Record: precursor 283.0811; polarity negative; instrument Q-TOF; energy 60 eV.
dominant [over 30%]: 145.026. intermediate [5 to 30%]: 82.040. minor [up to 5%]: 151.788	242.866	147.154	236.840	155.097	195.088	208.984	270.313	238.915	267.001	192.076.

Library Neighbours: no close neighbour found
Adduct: [M-H]-
Neutral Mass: 284.0885
Formula: C12H11F3N4O
Groups: amide, benzene ring, trifluoromethyl
Smiles: C(NC(=O)c1ccc(C(F)(F)F)cc1)c1n[nH]c(C)n1
